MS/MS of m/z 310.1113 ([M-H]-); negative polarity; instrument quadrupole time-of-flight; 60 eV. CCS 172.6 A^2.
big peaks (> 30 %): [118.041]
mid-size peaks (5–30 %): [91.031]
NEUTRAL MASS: 311.1182
CANDIDATE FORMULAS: C16H14FN5O (+1.1 ppm), C10H19ClFN5O3 (+8.1 ppm), C18H17NO4 (+9.1 ppm); 37 CHNOPSFCl formulas within 10 ppm
FORMULA: C16H14FN5O
FRAGMENTS: 91.031 C5H3N2-
SMILES: O=C(NCCc1ccc(F)cc1)c1cccnc1-n1cncn1
